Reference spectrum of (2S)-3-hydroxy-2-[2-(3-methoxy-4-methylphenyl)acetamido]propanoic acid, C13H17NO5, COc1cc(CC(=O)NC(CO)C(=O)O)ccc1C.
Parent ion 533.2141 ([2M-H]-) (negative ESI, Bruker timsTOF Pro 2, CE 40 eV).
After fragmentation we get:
74.025 (92), 104.035 (878), 192.103 (49), 204.103 (105), 218.081 (39), 236.092 (339), 266.103 (999)
